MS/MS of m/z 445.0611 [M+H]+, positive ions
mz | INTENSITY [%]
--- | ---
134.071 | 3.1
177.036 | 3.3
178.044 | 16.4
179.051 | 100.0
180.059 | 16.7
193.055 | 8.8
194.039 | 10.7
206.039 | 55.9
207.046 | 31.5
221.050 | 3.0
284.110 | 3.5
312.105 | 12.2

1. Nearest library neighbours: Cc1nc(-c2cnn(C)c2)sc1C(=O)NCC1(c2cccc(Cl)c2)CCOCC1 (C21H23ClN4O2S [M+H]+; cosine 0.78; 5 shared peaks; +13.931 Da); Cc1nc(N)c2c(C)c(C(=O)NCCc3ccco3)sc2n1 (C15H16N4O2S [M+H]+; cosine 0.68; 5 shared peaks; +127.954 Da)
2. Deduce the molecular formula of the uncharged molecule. C17H15F3N4O3S2
3. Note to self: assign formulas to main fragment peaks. 312.105 C16H16N4OS+; 206.039 C9H8N3OS+; 180.059 C8H10N3S+
4. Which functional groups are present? amide, sulfone, benzene ring, thiophene, trifluoromethyl
5. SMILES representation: Cc1nnc2sc(C(=O)NCc3ccc(S(=O)(=O)C(F)(F)F)cc3)c(N)c2c1C
6. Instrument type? Orbitrap ID-X
7. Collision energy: NCE 45
